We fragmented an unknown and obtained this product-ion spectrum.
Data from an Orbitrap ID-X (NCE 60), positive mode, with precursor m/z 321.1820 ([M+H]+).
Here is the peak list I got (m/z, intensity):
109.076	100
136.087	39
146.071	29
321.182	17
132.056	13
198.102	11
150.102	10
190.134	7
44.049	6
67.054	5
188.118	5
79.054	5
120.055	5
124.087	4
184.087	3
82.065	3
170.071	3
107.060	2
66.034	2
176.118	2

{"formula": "C18H20N6", "smiles": "Cc1ncnc(N2CC3CN(c4cccc(C#N)n4)CC3C2)c1C"}
